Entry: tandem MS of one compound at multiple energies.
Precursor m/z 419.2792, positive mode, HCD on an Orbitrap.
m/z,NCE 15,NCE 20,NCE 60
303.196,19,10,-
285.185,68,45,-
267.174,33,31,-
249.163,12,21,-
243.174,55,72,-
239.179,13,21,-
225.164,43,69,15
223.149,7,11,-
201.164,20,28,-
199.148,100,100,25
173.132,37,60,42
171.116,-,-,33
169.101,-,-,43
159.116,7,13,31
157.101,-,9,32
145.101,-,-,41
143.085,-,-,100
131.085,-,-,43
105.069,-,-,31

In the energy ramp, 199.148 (C15H19+) starts as the base peak and 143.085 (C11H11+) ends as it.
1. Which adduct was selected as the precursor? [M+H-H2O]+
2. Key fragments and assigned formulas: 303.196 C19H27O3+, 285.185 C19H25O2+, 267.174 C19H23O+, 249.163 C19H21+, 243.174 C17H23O+, 239.179 C18H23+, 225.164 C17H21+, 223.149 C17H19+
3. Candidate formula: C25H40O6
4. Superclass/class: Medium-chain hydroxy acids and derivatives
5. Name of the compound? Simvastatin acid
6. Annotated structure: CCC(C)(C)C(=O)OC1CC(C)C=C2C=CC(C)C(CCC(O)CC(O)CC(=O)O)C21
